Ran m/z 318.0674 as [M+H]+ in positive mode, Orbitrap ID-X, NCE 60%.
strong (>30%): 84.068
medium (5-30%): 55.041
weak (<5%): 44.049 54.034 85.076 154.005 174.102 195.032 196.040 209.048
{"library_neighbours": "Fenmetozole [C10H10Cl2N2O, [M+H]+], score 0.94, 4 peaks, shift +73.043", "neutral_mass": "317.0601", "formula": "C12H16ClN3O3S", "smiles": "Cc1c(OCC2=NCCN2)ccc(Cl)c1NS(C)(=O)=O", "name": "Dabuzalgron"}
